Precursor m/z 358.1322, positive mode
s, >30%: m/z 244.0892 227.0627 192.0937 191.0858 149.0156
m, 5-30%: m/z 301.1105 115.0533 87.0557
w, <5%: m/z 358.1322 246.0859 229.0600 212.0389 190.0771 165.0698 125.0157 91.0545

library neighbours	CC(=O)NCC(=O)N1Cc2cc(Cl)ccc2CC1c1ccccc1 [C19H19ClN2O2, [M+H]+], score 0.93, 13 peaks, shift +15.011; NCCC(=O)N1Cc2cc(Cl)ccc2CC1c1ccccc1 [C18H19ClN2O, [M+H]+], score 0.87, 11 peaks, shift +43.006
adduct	[M+H]+
formula	C19H20ClN3O2
smiles	NCC(=O)NCC(=O)N1Cc2cc(Cl)ccc2CC1c1ccccc1
instrument	Bruker timsTOF Pro 2
collision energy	stepped 20/40/60 eV
ccs	259.6
